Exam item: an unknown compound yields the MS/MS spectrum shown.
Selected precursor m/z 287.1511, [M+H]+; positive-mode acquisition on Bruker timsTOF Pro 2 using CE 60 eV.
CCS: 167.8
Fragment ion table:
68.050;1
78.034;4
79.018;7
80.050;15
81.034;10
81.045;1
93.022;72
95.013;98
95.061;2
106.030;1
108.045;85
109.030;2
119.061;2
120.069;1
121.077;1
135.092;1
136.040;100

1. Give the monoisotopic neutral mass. 286.1430
2. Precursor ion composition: C15H19N4O2+
3. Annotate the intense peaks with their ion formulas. 136.040 C7H6NO2+, 108.045 C6H6NO+, 81.034 C5H5O+, 80.050 C5H6N+, 79.018 C5H3O+, 78.034 C5H4N+
4. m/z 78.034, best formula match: C5H4N+
5. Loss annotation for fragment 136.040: C8H13N3
6. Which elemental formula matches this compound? C15H18N4O2
7. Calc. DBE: 9
8. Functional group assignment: amide; methoxy; pyridine; piperidine; imidazole
9. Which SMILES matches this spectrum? COc1ccc(C(=O)N2CCCC(c3ncc[nH]3)C2)cn1
